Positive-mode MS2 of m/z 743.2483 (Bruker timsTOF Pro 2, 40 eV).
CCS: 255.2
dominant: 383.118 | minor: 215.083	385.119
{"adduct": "[2M+Na]+", "formula": "C14H24N4O3S2"}
